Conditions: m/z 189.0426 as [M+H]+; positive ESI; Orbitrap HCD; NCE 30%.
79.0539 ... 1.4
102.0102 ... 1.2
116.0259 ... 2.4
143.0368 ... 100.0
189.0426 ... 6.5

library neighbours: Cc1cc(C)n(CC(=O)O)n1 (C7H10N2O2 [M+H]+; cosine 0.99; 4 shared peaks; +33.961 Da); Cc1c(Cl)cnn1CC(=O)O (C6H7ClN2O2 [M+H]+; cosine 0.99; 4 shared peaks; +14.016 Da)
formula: C7H9ClN2O2
fragments: 143.0368 C6H8ClN2+
smiles: Cc1nn(CC(=O)O)c(C)c1Cl
